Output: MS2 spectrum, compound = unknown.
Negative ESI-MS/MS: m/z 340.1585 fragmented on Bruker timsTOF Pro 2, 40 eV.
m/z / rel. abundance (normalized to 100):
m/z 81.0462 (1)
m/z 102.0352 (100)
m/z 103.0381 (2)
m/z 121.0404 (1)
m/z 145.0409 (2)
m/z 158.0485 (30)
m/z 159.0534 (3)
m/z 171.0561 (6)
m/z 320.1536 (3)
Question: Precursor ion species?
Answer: [M-H]-
Question: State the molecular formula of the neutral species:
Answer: C18H20FN5O
Question: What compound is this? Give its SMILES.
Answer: Cn1nccc1CN1CC(F)CC1CNC(=O)c1ccc(C#N)cc1
Question: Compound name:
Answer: 4-cyano-N-{[(2S,4S)-4-fluoro-1-[(1-methyl-1H-pyrazol-5-yl)methyl]pyrrolidin-2-yl]methyl}benzamide
